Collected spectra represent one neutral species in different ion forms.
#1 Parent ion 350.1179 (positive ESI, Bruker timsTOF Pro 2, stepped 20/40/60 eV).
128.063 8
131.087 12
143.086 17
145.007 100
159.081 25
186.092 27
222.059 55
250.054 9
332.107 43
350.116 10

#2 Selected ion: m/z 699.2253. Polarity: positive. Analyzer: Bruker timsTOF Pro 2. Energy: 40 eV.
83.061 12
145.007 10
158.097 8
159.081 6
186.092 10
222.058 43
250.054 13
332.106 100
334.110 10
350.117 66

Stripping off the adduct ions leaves 349.1106 from 350.1179 as [M+H]+, 349.1090 from 699.2253 as [2M+H]+.
1. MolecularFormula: C16H19N3O4S
2. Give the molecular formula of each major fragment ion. from the [M+H]+ precursor, 332.107 C16H18N3O3S+, 222.059 C11H12NO2S+, 186.092 C12H12NO+, 159.081 C11H11O+, 145.007 C4H5N2O2S+
3. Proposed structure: Cc1cccc(C2CN(S(=O)(=O)c3cnn(C)c3)CC2C(=O)O)c1
